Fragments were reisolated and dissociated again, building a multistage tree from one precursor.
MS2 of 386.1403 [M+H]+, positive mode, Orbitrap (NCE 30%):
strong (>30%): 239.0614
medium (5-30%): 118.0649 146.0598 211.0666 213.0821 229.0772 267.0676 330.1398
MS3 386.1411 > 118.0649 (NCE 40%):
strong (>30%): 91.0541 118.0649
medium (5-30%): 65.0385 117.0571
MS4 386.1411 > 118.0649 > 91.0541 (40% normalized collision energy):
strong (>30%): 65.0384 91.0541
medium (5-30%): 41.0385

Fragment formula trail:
C22H17FN5O+ -(C14H9FN4O)-> C8H8N+ -(CHN)-> C7H7+
Formula	C22H16FN5O
Smiles	O=C(c1nnn(-c2ccccc2F)c1-c1ccccn1)N1CCc2ccccc21
